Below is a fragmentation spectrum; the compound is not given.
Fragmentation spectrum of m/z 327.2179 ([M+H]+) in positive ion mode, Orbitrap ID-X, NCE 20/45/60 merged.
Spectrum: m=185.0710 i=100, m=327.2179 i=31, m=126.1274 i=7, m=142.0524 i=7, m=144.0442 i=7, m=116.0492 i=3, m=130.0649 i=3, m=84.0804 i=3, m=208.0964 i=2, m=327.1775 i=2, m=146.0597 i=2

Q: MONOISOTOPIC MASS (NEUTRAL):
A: 326.2107
Q: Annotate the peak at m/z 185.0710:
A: C11H9N2O+
Q: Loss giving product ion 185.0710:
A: C8H18N2
Q: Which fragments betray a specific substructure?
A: 84.0804 = tetrahydropyridinium (piperidine type)
Q: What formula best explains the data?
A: C19H26N4O
Q: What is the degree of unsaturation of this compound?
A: 9
Q: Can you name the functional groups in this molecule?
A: amide; tertiary amine; benzene ring; piperidine; pyrazole
Q: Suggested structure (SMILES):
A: CC(C)N1CCC(NC(=O)c2cn(C)nc2-c2ccccc2)CC1
